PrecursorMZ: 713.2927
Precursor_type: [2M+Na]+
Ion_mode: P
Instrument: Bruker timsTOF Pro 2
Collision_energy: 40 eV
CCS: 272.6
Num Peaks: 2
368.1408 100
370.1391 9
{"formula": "C18H23N3O2S"}
